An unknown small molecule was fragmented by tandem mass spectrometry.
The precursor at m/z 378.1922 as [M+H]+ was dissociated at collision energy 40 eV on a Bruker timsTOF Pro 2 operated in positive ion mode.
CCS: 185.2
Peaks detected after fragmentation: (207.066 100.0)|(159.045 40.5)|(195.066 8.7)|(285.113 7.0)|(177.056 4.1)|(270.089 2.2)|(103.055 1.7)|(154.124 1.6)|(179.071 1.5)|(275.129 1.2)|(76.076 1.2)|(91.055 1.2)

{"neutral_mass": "377.1838", "fragments": "285.113 C17H17O4+, 207.066 C11H11O4+, 195.066 C10H11O4+, 177.056 C10H9O3+, 159.045 C10H7O2+", "formula": "C20H27NO6", "rdbe": "8", "smiles": "C(=O)(CCC(C)=CCc1c(O)c2c(c(C)c1OC)COC2=O)NCC(C)O"}
